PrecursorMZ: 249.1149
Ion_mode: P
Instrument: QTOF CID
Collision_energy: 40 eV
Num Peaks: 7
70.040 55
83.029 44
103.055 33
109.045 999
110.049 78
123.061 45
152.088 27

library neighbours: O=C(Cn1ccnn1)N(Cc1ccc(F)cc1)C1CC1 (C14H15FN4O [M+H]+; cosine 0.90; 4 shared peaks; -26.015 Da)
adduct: [M+H]+
candidate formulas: C12H13FN4O (+1.1 ppm), C14H17ClN2 (-1.6 ppm), C7H13F5N4 (+6.4 ppm), C13H22Cl2 (-9.0 ppm); 14 CHNOPSFCl formulas within 10 ppm
formula: C12H13FN4O
fragments: 109.045 C7H6F+, 70.040 C2H4N3+
rdbe: 8
name: N-[(2-fluorophenyl)methyl]-2-(1H-1,2,4-triazol-1-yl)propanamide
smiles: CC(C(=O)NCc1ccccc1F)n1cncn1
